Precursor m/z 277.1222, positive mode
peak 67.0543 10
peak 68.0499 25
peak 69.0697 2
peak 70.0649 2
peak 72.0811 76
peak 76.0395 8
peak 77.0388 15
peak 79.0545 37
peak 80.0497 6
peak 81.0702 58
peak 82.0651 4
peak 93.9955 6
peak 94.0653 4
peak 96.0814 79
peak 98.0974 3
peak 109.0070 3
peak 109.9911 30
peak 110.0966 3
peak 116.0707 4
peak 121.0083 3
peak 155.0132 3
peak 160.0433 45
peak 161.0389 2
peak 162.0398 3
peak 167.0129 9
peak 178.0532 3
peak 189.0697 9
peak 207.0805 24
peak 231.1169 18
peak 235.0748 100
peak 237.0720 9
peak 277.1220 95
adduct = [M+H]+
formula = C11H20N2O4S
neutral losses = C3H6 (propene) to 235.0748
smiles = CC(C)N(CC(=O)O)S(=O)(=O)N1CC2CCC1C2
name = 2-({2-azabicyclo[2.2.1]heptane-2-sulfonyl}(propan-2-yl)amino)acetic acid
instrument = Bruker timsTOF Pro 2
collision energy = 20/40/60 eV combined
ccs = 152.6
